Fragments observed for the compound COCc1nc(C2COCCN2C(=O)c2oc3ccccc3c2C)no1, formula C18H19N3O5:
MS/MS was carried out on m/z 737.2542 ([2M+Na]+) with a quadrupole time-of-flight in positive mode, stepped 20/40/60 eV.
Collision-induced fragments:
dominant (above 30% of base peak) | 380.1218 [C18H19N3NaO5+]
intermediate (5-30%) | 159.0445 [C10H7O2+]
minor (below 5%) | 244.0978 [C14H14NO3+]
